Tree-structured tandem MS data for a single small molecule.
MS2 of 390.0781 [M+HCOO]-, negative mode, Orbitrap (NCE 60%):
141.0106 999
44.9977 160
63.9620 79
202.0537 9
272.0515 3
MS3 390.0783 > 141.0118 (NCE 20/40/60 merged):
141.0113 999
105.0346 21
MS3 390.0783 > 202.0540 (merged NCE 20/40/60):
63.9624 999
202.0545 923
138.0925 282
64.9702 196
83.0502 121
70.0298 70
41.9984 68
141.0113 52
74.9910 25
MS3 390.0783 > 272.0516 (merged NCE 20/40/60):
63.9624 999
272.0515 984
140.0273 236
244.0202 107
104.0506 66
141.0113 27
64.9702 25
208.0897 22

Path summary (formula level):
C16H21ClNO6S- -(C9H15NO5S)-> C7H6ClO-
C16H21ClNO6S- -(C8H9ClO3)-> C8H12NO3S-
C16H21ClNO6S- -(C4H6O4)-> C12H15ClNO2S-
Question: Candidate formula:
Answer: C15H20ClNO4S
Question: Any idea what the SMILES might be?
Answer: Cc1ccc(Cl)c(OC(C)C(=O)NC2CCS(=O)(=O)CC2)c1
